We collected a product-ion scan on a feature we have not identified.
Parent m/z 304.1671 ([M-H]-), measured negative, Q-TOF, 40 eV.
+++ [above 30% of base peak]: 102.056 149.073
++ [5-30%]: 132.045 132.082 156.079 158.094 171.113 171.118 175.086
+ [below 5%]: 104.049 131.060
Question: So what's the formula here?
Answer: C16H23N3O3
Question: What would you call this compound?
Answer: 2-[ethyl({3-[3-(pyridin-4-yl)propanamido]cyclobutyl})amino]acetic acid
Question: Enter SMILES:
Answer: CCN(CC(=O)O)C1CC(NC(=O)CCc2ccncc2)C1
